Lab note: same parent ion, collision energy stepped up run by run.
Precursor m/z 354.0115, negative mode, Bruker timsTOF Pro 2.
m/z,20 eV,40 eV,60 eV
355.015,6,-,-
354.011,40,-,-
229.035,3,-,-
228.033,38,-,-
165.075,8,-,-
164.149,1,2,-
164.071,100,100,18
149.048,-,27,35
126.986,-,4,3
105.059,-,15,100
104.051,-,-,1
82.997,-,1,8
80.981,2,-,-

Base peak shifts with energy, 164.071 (C9H10NO2-) first, then 105.059 (C7H7N-) at the top of the ramp.
adduct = [M-H]-
formula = C14H13NO6S2
smiles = COC(=O)c1ccc(C)c(NS(=O)(=O)c2cc(C(=O)O)cs2)c1
